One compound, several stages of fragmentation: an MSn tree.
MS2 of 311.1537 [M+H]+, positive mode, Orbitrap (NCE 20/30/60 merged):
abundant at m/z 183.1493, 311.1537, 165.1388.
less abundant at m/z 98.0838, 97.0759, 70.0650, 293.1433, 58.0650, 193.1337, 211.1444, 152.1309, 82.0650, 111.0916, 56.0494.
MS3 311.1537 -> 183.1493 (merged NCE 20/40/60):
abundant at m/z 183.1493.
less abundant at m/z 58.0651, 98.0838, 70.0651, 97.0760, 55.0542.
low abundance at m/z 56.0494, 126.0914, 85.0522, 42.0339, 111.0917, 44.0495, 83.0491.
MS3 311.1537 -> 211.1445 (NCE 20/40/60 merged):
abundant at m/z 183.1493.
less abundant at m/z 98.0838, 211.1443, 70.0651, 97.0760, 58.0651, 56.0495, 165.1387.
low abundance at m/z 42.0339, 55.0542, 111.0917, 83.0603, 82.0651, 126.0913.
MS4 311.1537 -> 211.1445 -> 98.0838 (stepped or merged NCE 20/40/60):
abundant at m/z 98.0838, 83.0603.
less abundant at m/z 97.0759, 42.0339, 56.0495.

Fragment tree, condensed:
C14H23N4O2S+ -(C4H4N2OS)-> C10H19N2O+
C14H23N4O2S+ -(C3H4N2S)-> C11H19N2O2+ -(C6H9O2)-> C5H10N2+
Q: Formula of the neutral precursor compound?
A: C14H22N4O2S
Q: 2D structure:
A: O=C(CN1CCN(CC(O)C2CC2)CC1)Nc1nccs1
